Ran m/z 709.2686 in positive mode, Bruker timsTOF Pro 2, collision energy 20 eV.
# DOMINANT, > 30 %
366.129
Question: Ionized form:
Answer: [2M+Na]+
Question: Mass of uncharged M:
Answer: 343.1395
Question: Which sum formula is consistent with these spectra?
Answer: C17H20F3NO3
